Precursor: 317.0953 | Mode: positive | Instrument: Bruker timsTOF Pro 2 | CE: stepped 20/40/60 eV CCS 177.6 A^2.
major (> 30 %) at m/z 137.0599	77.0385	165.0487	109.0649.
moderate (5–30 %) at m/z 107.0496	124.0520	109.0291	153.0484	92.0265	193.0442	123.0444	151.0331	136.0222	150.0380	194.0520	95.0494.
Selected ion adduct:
[M+H]+
So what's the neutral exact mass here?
316.0882
Ion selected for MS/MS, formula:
C16H17N2O3S+
Determine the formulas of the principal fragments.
165.0487 C8H9N2S+; 137.0599 C8H9O2+; 109.0649 C7H9O+; 107.0496 C7H7O+; 77.0385 C6H5+
Assignment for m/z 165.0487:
C8H9N2S+
From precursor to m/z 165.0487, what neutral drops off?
C8H8O3
Which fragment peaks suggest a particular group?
77.0385 = phenyl
Candidate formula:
C16H16N2O3S
What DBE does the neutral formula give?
10
functional_groups:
amide; methoxy; nitrile; benzene ring; thiophene
Which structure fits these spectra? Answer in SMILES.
COc1ccc(OCC(=O)Nc2sc(C)c(C)c2C#N)cc1
What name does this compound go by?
N-(3-cyano-4,5-dimethylthiophen-2-yl)-2-(4-methoxyphenoxy)acetamide
